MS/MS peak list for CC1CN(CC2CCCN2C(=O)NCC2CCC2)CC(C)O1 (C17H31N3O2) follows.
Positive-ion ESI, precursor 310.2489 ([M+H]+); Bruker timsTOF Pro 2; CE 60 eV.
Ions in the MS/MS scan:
67.055 : 3 [C5H7+] / 82.066 : 8 [C5H8N+] / 84.081 : 100 [C5H10N+] / 127.087 : 27 [C6H11N2O+] / 167.120 : 4 [C9H15N2O+] / 195.151 : 4 [C11H19N2O+]
Collision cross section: 180.8
